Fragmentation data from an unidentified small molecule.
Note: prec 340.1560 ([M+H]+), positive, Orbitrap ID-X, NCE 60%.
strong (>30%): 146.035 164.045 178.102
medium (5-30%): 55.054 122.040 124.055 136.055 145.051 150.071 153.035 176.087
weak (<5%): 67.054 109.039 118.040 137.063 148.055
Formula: C18H18FN5O
Smiles: O=C(NC1CCCN(c2ccccc2F)C1)c1cnn2cccnc12
